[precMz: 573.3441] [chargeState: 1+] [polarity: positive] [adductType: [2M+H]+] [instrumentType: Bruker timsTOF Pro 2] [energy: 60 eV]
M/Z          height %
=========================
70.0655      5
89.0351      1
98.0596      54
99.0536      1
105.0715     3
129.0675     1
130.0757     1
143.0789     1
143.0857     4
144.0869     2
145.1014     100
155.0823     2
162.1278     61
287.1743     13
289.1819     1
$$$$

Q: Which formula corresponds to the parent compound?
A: C17H22N2O2
Q: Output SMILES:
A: Cc1ccc(C2CCCN2C(=O)C2CCCC(=O)N2)cc1
